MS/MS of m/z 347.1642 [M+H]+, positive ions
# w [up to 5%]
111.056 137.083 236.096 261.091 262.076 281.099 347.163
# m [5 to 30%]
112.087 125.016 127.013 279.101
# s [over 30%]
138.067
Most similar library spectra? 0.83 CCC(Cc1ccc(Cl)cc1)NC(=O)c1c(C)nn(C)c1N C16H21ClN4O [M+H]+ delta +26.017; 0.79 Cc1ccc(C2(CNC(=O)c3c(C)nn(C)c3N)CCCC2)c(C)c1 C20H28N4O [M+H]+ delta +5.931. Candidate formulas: C18H23ClN4O (+2.6 ppm), C18H31ClS2 (+3.9 ppm), C15H29ClF2O2S (+7.0 ppm); 65 CHNOPSFCl formulas within 10 ppm. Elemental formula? C18H23ClN4O. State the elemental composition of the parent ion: C18H24ClN4O+. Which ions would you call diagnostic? 125.016 = chlorobenzyl. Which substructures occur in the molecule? amide; benzene ring; pyrazole; aryl chloride. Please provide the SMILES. Cn1nc(C)c(C(=O)N(Cc2ccccc2Cl)C2CCCC2)c1N. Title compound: 5-amino-N-[(2-chlorophenyl)methyl]-N-cyclopentyl-1,3-dimethyl-1H-pyrazole-4-carboxamide. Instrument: Bruker timsTOF Pro 2. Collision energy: 40 eV. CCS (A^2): 181.0.
